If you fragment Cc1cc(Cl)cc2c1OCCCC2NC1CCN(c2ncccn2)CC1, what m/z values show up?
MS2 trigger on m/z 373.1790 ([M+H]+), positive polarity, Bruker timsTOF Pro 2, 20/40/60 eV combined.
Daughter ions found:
# ProductMz,abundance
195.0579,1.000
139.0317,0.523
160.0889,0.404
179.1300,0.262
162.1032,0.211
145.0656,0.206
159.0812,0.184
108.0563,0.084
131.0864,0.081
167.0265,0.078
91.0548,0.049
Ion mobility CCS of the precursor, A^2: 189.1
